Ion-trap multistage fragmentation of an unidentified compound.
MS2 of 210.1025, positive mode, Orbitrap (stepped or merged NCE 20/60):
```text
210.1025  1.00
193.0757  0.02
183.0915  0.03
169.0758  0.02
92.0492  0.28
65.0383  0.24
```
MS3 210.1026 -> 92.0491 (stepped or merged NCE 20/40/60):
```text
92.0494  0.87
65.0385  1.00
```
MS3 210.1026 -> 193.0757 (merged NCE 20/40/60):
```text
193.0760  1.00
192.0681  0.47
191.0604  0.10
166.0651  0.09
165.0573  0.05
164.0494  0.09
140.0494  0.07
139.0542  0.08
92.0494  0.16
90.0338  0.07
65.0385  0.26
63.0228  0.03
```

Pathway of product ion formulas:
C13H12N3+ -(C7H6N2)-> C6H6N+
C13H12N3+ -(H3N)-> C13H9N2+
What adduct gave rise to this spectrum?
[M+H]+
Which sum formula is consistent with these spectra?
C13H11N3
Identify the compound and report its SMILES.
Nc1ccccc1-c1nc2ccccc2[nH]1
